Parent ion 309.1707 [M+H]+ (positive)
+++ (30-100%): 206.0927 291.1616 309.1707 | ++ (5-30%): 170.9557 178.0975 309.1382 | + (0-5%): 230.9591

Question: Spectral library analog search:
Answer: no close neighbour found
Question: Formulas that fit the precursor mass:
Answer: C10H21F5N4O (-0.4 ppm), C18H20N4O (-0.9 ppm), C15H21FN4O2 (-4.6 ppm); 13 CHNOPSFCl formulas within 5 ppm
Question: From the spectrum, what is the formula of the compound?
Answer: C18H20N4O
Question: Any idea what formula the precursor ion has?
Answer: C18H21N4O+
Question: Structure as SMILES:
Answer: Cc1cc(C)cc(NC(=O)c2cc(C(C)C)n3nccc3n2)c1
Question: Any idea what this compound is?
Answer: N-(3,5-DIMETHYLPHENYL)-7-(PROPAN-2-YL)PYRAZOLO[1,5-A]PYRIMIDINE-5-CARBOXAMIDE
Question: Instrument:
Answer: Orbitrap ID-X
Question: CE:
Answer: 20% (normalized)
